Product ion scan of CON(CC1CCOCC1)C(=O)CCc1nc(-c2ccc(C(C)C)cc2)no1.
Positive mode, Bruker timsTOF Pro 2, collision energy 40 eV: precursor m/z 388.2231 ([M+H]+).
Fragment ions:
pic 69.070 / 13
pic 79.055 / 6
pic 81.070 / 22
pic 99.081 / 100
pic 130.050 / 14
pic 130.065 / 3
pic 156.045 / 4
pic 161.107 / 6
pic 173.071 / 91
pic 201.066 / 16
pic 228.123 / 3
